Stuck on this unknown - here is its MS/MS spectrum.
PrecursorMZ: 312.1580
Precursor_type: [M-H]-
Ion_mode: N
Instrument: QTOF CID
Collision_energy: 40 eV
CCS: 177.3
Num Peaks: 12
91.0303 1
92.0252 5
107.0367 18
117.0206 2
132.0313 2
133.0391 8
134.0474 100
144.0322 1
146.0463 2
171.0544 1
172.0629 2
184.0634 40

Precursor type [M-H]-; M(neutral) = 312.1580 + 1.0073 = 313.1653 Da.
Accurate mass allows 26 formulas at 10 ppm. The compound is C15H19N7O (+0.5 ppm, 10 rings plus double bonds).
Major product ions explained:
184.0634 C9H6N5-, loss of C6H12N2O
134.0474 C5H4N5-, loss of C10H14N2O; deprotonated adenine
The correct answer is 6-[(2S,4R)-2-(4,5-dimethyl-1H-imidazol-2-yl)-4-methoxypyrrolidin-1-yl]-7H-purine, C15H19N7O, SMILES COC1CC(c2nc(C)c(C)[nH]2)N(c2ncnc3nc[nH]c23)C1.
